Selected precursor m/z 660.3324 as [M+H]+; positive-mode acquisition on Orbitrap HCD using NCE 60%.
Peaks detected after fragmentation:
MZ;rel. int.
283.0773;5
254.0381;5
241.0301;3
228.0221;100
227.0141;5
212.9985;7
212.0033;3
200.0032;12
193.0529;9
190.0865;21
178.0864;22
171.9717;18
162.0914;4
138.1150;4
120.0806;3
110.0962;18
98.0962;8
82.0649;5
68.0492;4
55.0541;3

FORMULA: C36H51Cl2N3O4
SMILES: CCCCCCCCCCCC(=O)OCN1C(=O)CCc2ccc(OCCCCN3CCN(c4cccc(Cl)c4Cl)CC3)cc21
NAME: Aripiprazole lauroxil
